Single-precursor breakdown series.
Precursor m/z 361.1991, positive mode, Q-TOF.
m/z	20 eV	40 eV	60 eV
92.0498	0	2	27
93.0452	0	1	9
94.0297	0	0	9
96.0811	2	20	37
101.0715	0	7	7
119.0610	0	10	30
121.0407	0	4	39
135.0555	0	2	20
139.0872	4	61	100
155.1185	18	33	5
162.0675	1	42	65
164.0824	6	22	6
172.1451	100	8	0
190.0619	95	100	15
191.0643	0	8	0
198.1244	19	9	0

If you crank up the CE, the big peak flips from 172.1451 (C8H18N3O+) to 139.0872 (C7H11N2O+).
1. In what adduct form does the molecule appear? [M+H]+
2. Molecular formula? C17H24N6O3
3. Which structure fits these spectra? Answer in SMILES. CNC(=O)CN1CCC(NC(=O)Nc2cc(-c3ccco3)nn2C)CC1
